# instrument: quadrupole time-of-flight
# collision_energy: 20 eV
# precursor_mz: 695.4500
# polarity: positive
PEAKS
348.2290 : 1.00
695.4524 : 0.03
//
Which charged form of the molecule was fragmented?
[2M+H]+
Formula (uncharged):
C19H29N3O3
Which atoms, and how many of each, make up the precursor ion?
C38H59N6O6+
What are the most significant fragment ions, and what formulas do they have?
348.2290 C19H30N3O3+
Molecular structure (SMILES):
N1(C(=O)c2cc(O)nc(C(C)C)c2)CCC(C)(N2CCOCC2)CC1
Identity:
4-[4-methyl-4-(morpholin-4-yl)piperidine-1-carbonyl]-6-(propan-2-yl)pyridin-2-ol
